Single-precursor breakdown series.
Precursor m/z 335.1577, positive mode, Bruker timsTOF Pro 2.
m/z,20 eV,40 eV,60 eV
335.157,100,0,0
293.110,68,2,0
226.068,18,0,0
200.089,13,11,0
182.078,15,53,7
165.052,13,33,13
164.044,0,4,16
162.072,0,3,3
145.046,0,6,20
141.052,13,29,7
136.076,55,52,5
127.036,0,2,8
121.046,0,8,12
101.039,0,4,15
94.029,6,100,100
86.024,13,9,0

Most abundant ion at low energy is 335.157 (C18H21F2N2O2+); at high energy it is 94.029 (C5H4NO+).
Which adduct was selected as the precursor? [M+H]+
Empirical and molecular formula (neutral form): C18H20F2N2O2
Molecular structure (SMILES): CC(C)n1cccc1C(=O)N1CC(O)CC1c1cc(F)ccc1F
